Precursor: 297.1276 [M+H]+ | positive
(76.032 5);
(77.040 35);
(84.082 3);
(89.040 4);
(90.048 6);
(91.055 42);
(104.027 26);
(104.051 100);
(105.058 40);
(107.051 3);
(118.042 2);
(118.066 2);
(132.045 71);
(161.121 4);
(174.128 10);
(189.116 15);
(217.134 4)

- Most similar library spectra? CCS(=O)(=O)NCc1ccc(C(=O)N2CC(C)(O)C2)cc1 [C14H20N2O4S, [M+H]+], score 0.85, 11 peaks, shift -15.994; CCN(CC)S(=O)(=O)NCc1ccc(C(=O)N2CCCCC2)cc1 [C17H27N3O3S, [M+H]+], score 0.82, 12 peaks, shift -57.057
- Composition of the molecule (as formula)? C14H20N2O3S
- Interpreted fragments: 189.116 C12H15NO+; 174.128 C12H16N+; 132.045 C8H6NO+; 105.058 C7H7N+; 104.051 C7H6N+; 104.027 C7H4O+; 91.055 C7H7+; 90.048 C7H6+
- Which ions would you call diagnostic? 91.055 = benzyl/tropylium
- functional_groups: amide; sulfonamide; benzene ring; piperidine
- Structure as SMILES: CS(=O)(=O)NCc1ccc(C(=O)N2CCCCC2)cc1
- MS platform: Bruker timsTOF Pro 2
- Which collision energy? 60 eV
- CCS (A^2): 172.6
